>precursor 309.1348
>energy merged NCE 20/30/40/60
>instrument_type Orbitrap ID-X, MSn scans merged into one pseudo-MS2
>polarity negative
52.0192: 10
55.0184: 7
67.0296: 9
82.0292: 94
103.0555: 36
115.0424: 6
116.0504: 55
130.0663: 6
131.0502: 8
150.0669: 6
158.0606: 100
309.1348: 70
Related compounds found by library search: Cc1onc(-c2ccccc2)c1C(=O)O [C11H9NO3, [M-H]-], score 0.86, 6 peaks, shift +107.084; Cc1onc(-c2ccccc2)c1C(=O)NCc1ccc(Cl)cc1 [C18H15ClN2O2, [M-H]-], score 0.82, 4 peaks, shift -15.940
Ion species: [M-H]-
Chemical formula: C17H18N4O2
Major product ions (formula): 158.0606 C10H8NO-, 116.0504 C8H6N-, 82.0292 C4H4NO-, 67.0296 C3H3N2-, 52.0192 C3H2N-
Structural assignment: Cc1onc(-c2ccccc2)c1C(=O)NCCCn1ccnc1
